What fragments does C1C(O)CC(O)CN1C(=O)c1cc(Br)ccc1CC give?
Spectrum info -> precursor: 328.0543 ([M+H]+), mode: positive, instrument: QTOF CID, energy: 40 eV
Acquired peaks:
>30%: 132.0580 [C9H8O+]	210.9758 [C9H8BrO+]
5-30%: 104.0630 [C8H8+]	131.0502 [C9H7O+]	168.9653 [C7H6Br+]	182.9810 [C8H8Br+]	192.9653 [C9H6Br+]
<5%: 100.0768 [C5H10NO+]	103.0551 [C8H7+]
Collision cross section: 165.2
